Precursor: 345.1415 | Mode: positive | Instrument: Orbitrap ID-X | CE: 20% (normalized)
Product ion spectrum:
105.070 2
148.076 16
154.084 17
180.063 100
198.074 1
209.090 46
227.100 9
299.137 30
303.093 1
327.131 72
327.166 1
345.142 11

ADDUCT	[M+H]+
NEUTRAL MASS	344.1348
PRECURSOR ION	C16H20F3N2O3+
FRAGMENTS	327.131 C16H18F3N2O2+, 299.137 C15H18F3N2O+, 227.100 C8H14F3N2O2+, 209.090 C8H12F3N2O+, 180.063 C7H9F3NO+, 154.084 C6H11F3N+, 148.076 C9H10NO+
NEUTRAL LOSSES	H2O (water) to 327.131, CH2O2 (formic acid (or H2O + CO)) to 299.137
FORMULA	C16H19F3N2O3
RDBE	7
GROUPS	carboxylic acid; urea; benzene ring; piperidine; trifluoromethyl
SMILES	c1cccc(C(CNC(=O)N2CCC(C(F)(F)F)CC2)C(=O)O)c1
